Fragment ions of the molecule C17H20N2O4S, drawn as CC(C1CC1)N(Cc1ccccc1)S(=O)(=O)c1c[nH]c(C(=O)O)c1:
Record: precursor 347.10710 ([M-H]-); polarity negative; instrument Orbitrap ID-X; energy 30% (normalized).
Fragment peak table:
strong (>30%): 128.98860 [C4H3NO2S-] 303.11711 [C16H19N2O2S-]
medium (5-30%): 66.03442 [C4H4N-] 79.95688 [O3S-] 81.02152 [C4H3NO-] 129.99637 [C4H4NO2S-] 347.10712 [C17H19N2O4S-]
